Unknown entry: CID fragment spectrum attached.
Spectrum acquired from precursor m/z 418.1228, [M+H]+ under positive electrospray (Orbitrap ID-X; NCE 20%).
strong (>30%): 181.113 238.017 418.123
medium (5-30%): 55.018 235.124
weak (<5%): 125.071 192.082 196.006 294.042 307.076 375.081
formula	C20H20FN3O4S
groups	amide; lactam; aniline nitrogen; sulfonamide; benzene ring; piperazine; aryl fluoride
smiles	O=C(CCN1C(=O)c2ccccc2S1(=O)=O)N1CCN(c2ccccc2F)CC1
